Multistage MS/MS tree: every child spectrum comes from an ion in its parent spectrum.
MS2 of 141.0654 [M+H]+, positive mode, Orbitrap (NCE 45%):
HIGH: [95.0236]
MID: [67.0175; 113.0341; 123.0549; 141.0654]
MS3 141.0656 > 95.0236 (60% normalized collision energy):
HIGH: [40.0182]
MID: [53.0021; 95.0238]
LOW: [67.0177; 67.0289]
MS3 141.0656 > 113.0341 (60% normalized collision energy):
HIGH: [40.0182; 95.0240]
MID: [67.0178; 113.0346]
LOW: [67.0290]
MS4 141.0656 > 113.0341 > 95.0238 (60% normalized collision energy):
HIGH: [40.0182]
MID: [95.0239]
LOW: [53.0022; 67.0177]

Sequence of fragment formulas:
C6H9N2O2+ -(C2H6O)-> C4H3N2O+
C6H9N2O2+ -(C2H4)-> C4H5N2O2+ -(H2O)-> C4H3N2O+
Assigned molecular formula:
C6H8N2O2
Any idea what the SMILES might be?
CCn1ccc(C(=O)O)n1
